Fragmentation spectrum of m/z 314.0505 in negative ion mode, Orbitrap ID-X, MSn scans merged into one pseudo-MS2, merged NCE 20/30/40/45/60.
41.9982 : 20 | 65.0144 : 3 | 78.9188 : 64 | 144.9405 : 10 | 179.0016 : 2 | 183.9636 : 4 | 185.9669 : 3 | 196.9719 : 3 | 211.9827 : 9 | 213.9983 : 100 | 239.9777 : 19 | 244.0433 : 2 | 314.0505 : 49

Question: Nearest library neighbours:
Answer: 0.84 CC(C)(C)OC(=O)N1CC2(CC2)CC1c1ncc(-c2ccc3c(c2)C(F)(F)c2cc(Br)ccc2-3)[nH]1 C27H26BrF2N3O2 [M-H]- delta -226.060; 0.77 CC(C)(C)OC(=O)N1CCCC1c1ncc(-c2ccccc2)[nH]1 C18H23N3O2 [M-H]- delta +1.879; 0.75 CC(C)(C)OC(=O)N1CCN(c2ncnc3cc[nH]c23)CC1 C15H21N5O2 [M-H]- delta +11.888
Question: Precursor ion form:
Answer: [M-H]-
Question: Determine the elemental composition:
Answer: C12H18BrN3O2
Question: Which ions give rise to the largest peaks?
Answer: 213.9983 C7H9BrN3-; 78.9188 Br-; 41.9982 CNO-
Question: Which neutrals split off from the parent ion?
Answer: C5H8O2 (a Boc group, as isobutene + CO2) to 213.9983
Question: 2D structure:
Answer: CC(C)(C)OC(=O)N1CCCC1c1ncc(Br)[nH]1
